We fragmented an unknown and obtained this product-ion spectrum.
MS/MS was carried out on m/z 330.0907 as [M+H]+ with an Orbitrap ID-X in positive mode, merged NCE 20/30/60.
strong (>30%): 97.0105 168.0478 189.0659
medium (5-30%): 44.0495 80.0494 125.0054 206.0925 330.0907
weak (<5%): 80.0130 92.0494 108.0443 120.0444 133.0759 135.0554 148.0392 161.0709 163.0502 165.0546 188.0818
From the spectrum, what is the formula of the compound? C16H15N3O3S
functional_groups: amide; furan; thiophene
Write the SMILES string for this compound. O=C(Cc1cccs1)NCCn1nc(-c2ccco2)ccc1=O
